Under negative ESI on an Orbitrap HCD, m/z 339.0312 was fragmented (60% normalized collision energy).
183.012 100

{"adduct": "[M-H]-", "neutral_mass": "340.0381", "formula": "C15H14Cl2N2O3", "precursor_ion": "C15H13Cl2N2O3-"}
